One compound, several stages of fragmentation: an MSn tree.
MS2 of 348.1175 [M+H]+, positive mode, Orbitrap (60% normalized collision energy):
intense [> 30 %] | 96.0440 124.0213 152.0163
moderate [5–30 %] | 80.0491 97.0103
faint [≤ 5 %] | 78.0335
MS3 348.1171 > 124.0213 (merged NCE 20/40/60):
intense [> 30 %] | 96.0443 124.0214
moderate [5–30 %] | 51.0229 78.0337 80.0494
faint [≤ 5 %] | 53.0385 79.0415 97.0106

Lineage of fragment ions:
C17H19FN3O2S+ -(C11H13FN2O2)-> C6H6NS+
1. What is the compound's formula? C17H18FN3O2S
2. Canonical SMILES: CSc1ncccc1C(=O)N1CCC(COc2ccc(F)cn2)C1
